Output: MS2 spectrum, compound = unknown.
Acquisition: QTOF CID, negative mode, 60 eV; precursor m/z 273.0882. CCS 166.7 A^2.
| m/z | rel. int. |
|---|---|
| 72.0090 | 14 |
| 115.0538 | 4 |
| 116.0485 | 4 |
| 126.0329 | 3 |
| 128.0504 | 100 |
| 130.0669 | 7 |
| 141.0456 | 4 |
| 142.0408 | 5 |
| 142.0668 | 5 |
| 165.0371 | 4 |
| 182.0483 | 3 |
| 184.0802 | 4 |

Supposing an [M-H]- ion, M works out to 273.0882 + 1.0073 = 274.0955 Da.
Neutral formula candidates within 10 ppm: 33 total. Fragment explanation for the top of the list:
C14H14N2O4 +0.4 ppm, 97%
C7H20ClN4O3P -2.5 ppm, 97%
C8H15N6O3P +4.2 ppm, 97%
C12H11FN6O -8.6 ppm, 93%
Tied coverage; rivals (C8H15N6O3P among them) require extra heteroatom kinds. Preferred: C14H14N2O4, +0.4 ppm, RDBE 9.
Annotated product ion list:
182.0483 C11H6N2O-, loss of C3H7O3
141.0456 C9H5N2-, loss of C5H8O4
130.0669 C9H8N-, loss of C5H5NO4
128.0504 C9H6N-, loss of C5H7NO4
72.0090 C2H2NO2-, loss of C12H11NO2
Fragmentation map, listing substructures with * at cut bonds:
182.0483 *C(*)NC(=O)c1cccc2cccnc12
130.0669 *c1cccc2cccnc12
128.0504 *c1cccc2cccnc12
72.0090 *NC(*)C(=O)O
Pretty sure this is (2R,3S)-3-hydroxy-2-[(quinolin-8-yl)formamido]butanoic acid, C14H14N2O4, SMILES CC(O)C(NC(=O)c1cccc2cccnc12)C(=O)O.
